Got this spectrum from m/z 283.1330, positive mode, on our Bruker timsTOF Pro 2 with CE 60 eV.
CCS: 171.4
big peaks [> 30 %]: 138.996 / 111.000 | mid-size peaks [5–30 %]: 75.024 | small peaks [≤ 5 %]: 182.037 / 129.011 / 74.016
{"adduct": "[M+H]+", "formula": "C13H19ClN4O", "groups": "amide, guanidine, benzene ring, aryl chloride", "smiles": "CC(C)NC(N)=NCCNC(=O)c1ccc(Cl)cc1"}
